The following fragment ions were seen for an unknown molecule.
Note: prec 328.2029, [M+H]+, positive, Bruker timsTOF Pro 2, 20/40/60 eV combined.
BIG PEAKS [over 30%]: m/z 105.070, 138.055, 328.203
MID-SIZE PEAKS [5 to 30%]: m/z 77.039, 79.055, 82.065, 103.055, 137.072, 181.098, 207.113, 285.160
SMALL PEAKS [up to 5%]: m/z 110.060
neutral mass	327.1947
precursor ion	C19H26N3O2+
fragments	285.160 C17H21N2O2+; 138.055 C7H8NO2+; 105.070 C8H9+
diagnostic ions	77.039 = phenyl
formula	C19H25N3O2
rdbe	9
groups	amide; tertiary amine; benzene ring; piperazine
smiles	C1CN(C(=O)c2ncoc2C(C)C)CCN1CCc1ccccc1
name	1-(2-phenylethyl)-4-[5-(propan-2-yl)-1,3-oxazole-4-carbonyl]piperazine
